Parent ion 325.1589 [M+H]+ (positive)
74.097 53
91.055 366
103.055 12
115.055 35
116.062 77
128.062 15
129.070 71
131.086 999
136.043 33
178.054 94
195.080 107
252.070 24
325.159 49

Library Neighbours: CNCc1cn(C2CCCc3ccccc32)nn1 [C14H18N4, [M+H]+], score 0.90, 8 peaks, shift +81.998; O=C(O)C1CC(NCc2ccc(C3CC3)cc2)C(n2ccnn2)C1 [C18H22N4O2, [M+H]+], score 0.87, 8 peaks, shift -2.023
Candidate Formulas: C13H25FN2O4S (-0.9 ppm), C16H24N2O3S (+2.7 ppm), C9H18F6N6 (+5.9 ppm); 39 CHNOPSFCl formulas within 10 ppm
Formula: C16H24N2O3S
Smiles: CCN(CC)S(=O)(=O)CC(=O)NC1CCc2ccccc2C1
Name: 2-(diethylsulfamoyl)-N-(1,2,3,4-tetrahydronaphthalen-2-yl)acetamide
Instrument: Bruker timsTOF Pro 2
Collision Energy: stepped 20/40/60 eV
Ccs: 178.1
